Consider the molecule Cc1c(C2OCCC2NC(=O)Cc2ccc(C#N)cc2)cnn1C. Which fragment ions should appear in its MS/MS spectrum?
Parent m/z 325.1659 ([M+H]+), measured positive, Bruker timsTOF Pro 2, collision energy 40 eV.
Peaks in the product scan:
86.061 / 60 [C4H8NO+] | 89.039 / 6 [C7H5+] | 95.061 / 6 [C5H7N2+] | 97.077 / 25 [C5H9N2+] | 109.077 / 23 [C6H9N2+] | 116.050 / 100 [C8H6N+] | 121.076 / 6 [C7H9N2+] | 123.092 / 13 [C7H11N2+] | 132.069 / 4 [C8H8N2+] | 135.093 / 9 [C8H11N2+] | 137.072 / 16 [C7H9N2O+] | 137.108 / 8 [C8H13N2+] | 147.092 / 17 [C9H11N2+] | 148.091 / 4 | 149.096 / 4 | 152.119 / 29 [C8H14N3+] | 164.119 / 43 [C9H14N3+] | 165.103 / 9 [C9H13N2O+] | 182.130 / 28 [C9H16N3O+] | 229.099 / 3 [C13H13N2O2+]
